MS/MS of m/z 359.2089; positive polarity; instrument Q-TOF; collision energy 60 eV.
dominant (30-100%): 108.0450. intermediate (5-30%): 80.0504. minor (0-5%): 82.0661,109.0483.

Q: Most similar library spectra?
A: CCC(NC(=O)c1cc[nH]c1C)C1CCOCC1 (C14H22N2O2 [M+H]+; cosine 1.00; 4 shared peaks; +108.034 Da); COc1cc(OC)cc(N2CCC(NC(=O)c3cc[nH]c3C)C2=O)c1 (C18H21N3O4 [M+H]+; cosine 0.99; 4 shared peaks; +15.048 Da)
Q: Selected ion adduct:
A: [M+H]+
Q: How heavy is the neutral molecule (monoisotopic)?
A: 358.2005
Q: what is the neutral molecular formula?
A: C19H26N4O3
Q: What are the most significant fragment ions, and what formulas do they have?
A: 108.0450 C6H6NO+, 82.0661 C5H8N+, 80.0504 C5H6N+
Q: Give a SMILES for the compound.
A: Cn1ccc(C(=O)NC2(c3noc(C4CCCO4)n3)CCCCCC2)c1
